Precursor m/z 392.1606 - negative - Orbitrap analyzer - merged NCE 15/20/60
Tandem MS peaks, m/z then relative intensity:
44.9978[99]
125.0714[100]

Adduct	[M+Cl]-
Formula	C17H23N7O2
Smiles	Cc1n[nH]c(C)c1C1CCCN1c1ncnc2c1ncn2C(CO)CO
